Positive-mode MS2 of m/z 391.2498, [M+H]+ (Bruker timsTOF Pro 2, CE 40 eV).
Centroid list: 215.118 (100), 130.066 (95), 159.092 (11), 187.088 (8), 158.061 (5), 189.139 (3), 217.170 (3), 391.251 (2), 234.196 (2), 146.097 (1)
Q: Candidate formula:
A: C24H30N4O
Q: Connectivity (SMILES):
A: Cc1cccc(N2CCN(CCCNC(=O)Cc3c[nH]c4ccccc34)CC2)c1
Q: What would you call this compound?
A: 2-(1H-indol-3-yl)-N-{3-[4-(3-methylphenyl)piperazin-1-yl]propyl}acetamide
